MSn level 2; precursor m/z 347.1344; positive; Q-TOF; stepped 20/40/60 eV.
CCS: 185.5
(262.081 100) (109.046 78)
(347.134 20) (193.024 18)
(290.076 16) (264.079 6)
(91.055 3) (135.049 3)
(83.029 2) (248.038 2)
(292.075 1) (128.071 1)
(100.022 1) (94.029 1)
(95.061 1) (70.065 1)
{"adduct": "[M+H]+", "neutral_mass": "346.1264", "formula": "C17H19FN4OS", "fragments": "290.076 C14H13FN3OS+; 262.081 C13H13FN3S+; 193.024 C9H6FN2S+; 109.046 C7H6F+", "groups": "amide, benzene ring, pyrrolidine, aryl fluoride", "smiles": "n1nc(Cc2ccc(F)cc2)sc1N1CCCC1C(=O)NC1CC1", "name": "N-cyclopropyl-1-{5-[(4-fluorophenyl)methyl]-1,3,4-thiadiazol-2-yl}pyrrolidine-2-carboxamide"}
